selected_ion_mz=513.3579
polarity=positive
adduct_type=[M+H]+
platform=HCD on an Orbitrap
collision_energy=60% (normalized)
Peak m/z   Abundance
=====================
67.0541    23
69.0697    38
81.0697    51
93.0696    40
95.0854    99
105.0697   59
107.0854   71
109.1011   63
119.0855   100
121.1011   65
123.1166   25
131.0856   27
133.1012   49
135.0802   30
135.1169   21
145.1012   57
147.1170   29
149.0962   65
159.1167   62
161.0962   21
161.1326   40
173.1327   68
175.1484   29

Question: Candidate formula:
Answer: C32H48O5
Question: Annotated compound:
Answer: AKBA
Question: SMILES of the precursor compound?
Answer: CC(=O)OC1CCC2(C)C(CCC3(C)C2C(=O)C=C2C4C(C)C(C)CCC4(C)CCC23C)C1(C)C(=O)O
